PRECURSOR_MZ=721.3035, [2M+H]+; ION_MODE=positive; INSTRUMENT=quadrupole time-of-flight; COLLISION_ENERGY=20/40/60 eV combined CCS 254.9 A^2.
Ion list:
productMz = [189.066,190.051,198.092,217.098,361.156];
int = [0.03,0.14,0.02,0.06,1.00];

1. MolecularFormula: C22H20N2O3
2. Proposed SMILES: c12ccccc1cccc2N(CC)C(=O)c1cccc(N2CCOC2=O)c1
